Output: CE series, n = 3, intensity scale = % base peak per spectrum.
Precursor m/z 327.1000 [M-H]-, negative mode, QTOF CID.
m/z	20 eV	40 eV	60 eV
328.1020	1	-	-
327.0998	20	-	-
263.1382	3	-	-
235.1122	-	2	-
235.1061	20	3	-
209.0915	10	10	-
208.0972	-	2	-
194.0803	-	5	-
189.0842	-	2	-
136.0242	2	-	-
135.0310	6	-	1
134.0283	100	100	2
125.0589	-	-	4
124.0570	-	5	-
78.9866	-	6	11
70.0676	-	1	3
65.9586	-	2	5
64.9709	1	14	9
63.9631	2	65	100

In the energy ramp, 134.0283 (C4H8NO2S-) starts as the base peak and 63.9631 (O2S-) ends as it.
Fragmentation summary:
235.1061 C10H14F3N2O-; 209.0915 C8H12F3N2O-; 134.0283 C4H8NO2S-; 78.9866 CH3O2S-; 64.9709 HO2S-; 63.9631 O2S-
Deduce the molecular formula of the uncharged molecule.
C12H19F3N2O3S
Give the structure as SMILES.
O=C(NC1CCCC(C(F)(F)F)C1)N1CCS(=O)(=O)CC1
Identify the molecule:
1,1-dioxo-N-[3-(trifluoromethyl)cyclohexyl]-1lambda6-thiomorpholine-4-carboxamide
